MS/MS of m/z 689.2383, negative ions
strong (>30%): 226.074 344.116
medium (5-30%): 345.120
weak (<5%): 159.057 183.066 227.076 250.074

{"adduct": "[2M-H]-", "neutral_mass": "345.1226", "formula": "C19H15N5O2", "groups": "benzene ring; pyrazole; pyrimidine", "smiles": "O=c1[nH]c(NC2COc3ccccc32)nc2c1cnn2-c1ccccc1", "instrument": "Bruker timsTOF Pro 2", "collision_energy": "stepped 20/40/60 eV", "ccs": "271.7"}
